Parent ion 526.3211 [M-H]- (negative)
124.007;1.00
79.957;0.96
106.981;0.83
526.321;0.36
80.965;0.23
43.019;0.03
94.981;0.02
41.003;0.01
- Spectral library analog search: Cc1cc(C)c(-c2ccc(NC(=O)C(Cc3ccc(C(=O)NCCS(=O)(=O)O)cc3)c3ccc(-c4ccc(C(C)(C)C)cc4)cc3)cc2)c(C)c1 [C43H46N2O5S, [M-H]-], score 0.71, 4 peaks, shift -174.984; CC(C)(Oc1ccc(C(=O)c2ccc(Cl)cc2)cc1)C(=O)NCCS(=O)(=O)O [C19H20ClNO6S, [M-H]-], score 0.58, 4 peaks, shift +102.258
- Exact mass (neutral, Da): 527.3281
- Formulas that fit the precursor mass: C28H49NO6S (+0.6 ppm), C26H51F2NO3S2 (+1.0 ppm), C32H41N5O2 (+4.5 ppm); 54 CHNOPSFCl formulas within 5 ppm
- Proposed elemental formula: C28H49NO6S
- Assigned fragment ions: 124.007 C2H6NO3S-, 106.981 C2H3O3S-, 79.957 O3S-
- Putative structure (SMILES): CCC1C(O)C2C3CCC(C(C)CCC(=O)NCCS(=O)(=O)O)C3(C)CCC2C2(C)CCC(O)CC12
- Name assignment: Tauro-Obeticholic acid
- Which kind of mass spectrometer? Orbitrap ID-X, MSn scans merged into one pseudo-MS2
- CE: merged NCE 20/40/60/75
